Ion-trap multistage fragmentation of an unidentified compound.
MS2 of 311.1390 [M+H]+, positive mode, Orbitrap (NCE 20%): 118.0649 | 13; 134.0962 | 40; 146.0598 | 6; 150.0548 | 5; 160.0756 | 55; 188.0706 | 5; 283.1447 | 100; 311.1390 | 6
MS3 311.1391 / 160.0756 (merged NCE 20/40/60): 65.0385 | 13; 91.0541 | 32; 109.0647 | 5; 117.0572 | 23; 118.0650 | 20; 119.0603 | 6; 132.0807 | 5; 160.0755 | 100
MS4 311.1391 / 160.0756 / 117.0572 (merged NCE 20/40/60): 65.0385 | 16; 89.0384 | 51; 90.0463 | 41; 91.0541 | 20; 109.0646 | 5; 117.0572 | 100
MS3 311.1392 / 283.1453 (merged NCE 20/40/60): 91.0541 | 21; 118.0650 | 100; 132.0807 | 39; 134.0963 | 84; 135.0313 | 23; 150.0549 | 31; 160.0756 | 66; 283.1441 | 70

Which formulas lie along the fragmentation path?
C18H19N2O3+, minus C8H9NO2 gives C10H10NO+, minus C2H3O gives C8H7N+
C18H19N2O3+, minus CO gives C17H19N2O2+
formula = C18H18N2O3
smiles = COc1ccccc1N1C(=O)CC(Nc2ccc(C)cc2)C1=O
